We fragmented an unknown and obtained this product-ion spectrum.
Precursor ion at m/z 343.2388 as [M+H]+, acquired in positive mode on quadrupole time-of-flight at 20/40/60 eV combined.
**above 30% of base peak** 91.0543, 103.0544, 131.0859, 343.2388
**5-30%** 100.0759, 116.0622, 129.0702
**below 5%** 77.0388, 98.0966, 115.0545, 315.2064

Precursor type [M+H]+; M(neutral) = 343.2388 - 1.0073 = 342.2315 Da.
Entry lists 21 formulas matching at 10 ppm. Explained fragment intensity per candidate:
C21H30N2O2 +2.3 ppm, 99%
C14H27FN8O +6.8 ppm, 95%
C26H30 -9.4 ppm, 94%
Assigned: C21H30N2O2; ppm error +2.3; rings + double bonds 8.
Fragments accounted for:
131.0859 C10H11+, loss of C11H20N2O2
129.0702 C10H9+, loss of C11H22N2O2
116.0622 C9H8+, loss of C12H23N2O2
103.0544 C8H7+, loss of C13H24N2O2
91.0543 C7H7+, loss of C14H24N2O2
Our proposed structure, O=C(N1CCCC(CN2CCOCC2)C1)C1(c2ccccc2)CCC1, matches the formula C21H30N2O2.
